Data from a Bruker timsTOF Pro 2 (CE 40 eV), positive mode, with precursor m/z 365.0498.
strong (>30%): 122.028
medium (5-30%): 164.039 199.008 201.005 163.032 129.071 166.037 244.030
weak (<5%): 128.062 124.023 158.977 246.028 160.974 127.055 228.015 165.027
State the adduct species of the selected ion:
[M+H]+
Best-fit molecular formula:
C14H18Cl2N2O3S
Putative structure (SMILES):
C(=O)(CN(C)S(C)(=O)=O)N1CCCC1c1ccc(Cl)c(Cl)c1
